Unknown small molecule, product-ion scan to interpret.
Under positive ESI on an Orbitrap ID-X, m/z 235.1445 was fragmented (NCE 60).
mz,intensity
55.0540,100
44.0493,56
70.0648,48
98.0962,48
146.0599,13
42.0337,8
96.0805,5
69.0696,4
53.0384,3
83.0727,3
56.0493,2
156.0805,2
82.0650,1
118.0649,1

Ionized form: [M+H]+. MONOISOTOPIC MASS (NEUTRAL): 234.1368. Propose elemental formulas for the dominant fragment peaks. 146.0599 C9H8NO+; 98.0962 C6H12N+; 70.0648 C4H8N+; 55.0540 C4H7+; 44.0493 C2H6N+. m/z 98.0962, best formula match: C6H12N+. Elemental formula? C13H18N2O2. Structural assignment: CN1CCC(Nc2ccccc2C(=O)O)CC1.
